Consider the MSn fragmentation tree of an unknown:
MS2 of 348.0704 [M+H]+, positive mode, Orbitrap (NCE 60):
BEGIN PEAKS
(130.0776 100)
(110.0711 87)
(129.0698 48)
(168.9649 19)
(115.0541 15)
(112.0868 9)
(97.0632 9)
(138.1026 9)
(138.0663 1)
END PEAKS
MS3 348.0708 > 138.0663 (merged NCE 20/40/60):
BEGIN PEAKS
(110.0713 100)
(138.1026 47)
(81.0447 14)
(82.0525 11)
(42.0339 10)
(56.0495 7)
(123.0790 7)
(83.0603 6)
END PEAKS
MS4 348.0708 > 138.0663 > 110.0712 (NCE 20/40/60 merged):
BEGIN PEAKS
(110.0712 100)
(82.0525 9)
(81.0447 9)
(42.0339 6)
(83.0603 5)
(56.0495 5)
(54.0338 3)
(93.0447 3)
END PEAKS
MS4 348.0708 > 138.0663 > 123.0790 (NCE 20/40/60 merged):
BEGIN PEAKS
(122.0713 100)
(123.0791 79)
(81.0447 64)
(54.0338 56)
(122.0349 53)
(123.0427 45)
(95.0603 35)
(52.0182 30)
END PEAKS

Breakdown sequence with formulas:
C16H19BrN3O+ -(C10H11Br)-> C6H8N3O+ -(CO)-> C5H8N3+
- Candidate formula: C16H18BrN3O
- Annotated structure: c1cc(N(C)C(=O)C2(Cc3ccccc3Br)CC2)nn1C
